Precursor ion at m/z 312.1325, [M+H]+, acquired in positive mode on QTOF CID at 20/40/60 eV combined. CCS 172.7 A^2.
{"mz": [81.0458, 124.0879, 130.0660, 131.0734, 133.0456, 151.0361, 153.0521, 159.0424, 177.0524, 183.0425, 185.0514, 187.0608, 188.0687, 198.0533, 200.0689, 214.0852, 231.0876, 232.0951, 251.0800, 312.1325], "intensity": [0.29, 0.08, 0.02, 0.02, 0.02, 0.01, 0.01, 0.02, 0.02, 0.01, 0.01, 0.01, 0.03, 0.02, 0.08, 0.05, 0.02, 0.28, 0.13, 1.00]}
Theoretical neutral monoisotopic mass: 311.1245
Empirical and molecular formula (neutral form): C15H16F3N3O
Formula, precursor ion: C15H17F3N3O+
Write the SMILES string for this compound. FC(F)(F)c1ccc(C2CN(Cc3cc[nH]n3)CCO2)cc1
